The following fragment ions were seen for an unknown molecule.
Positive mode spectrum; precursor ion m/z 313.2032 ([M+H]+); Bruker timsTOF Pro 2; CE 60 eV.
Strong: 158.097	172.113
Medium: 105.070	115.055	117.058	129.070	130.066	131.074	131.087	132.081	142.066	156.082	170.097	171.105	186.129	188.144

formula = C18H24N4O
name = 7-tert-butyl-2-(1-ethyl-1H-1,2,3-triazole-5-carbonyl)-1,2,3,4-tetrahydroisoquinoline
smiles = CCn1nncc1C(=O)N1CCc2ccc(C(C)(C)C)cc2C1
